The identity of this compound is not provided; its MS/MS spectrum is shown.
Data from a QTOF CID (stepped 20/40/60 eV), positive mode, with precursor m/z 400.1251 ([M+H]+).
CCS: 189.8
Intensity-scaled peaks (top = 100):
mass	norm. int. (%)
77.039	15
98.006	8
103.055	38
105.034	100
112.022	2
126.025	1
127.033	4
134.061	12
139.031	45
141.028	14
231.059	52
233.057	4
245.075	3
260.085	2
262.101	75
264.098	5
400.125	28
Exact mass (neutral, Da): 399.1172. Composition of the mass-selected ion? C21H23ClN3OS+. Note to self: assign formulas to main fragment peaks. 262.101 C13H16N3OS+, 231.059 C12H11N2OS+, 105.034 C7H5O+. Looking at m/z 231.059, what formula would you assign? C12H11N2OS+. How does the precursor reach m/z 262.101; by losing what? C8H7Cl. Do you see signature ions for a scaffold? 105.034 = benzoyl; 77.039 = phenyl. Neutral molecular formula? C21H22ClN3OS. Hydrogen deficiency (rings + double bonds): 12. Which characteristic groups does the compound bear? amide; tertiary amine; benzene ring; thiazole; aryl chloride. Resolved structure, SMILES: CC(c1ccccc1Cl)N(C)Cc1csc(CNC(=O)c2ccccc2)n1. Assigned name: N-{[4-({[1-(2-chlorophenyl)ethyl](methyl)amino}methyl)-1,3-thiazol-2-yl]methyl}benzamide.
